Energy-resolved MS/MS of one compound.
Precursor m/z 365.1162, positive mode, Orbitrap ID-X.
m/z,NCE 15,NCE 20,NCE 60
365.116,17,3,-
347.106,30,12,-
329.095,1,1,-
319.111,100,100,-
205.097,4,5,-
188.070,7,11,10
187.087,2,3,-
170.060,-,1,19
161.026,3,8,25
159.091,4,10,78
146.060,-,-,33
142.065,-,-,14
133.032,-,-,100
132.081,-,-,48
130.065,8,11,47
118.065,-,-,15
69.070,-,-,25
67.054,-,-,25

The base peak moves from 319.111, C16H19N2O3S+, at the lowest energy to 133.032, C5H9O2S+, at the highest.
Question: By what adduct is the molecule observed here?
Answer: [M+H]+
Question: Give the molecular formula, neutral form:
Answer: C17H20N2O5S
Question: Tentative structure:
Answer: O=C(CC1CCS(=O)(=O)C1)NC(Cc1c[nH]c2ccccc12)C(=O)O
